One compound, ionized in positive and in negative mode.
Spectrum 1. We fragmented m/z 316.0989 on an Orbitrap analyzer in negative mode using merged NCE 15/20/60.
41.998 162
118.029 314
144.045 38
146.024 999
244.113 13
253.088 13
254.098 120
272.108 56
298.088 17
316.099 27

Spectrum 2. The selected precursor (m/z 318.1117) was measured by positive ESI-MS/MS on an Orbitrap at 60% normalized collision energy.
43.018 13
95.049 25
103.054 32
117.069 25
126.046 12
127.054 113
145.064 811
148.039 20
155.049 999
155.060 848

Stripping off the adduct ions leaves 317.1062 from 316.0989 as [M-H]-; 317.1044 from 318.1117 as [M+H]+.
FORMULA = C20H15NO3
FRAGMENTS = from the [M+H]+ precursor, 155.049 C11H7O+; 127.054 C10H7+; 103.054 C8H7+
SMILES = O=C(CC1(O)C(=O)Nc2ccccc21)c1ccc2ccccc2c1
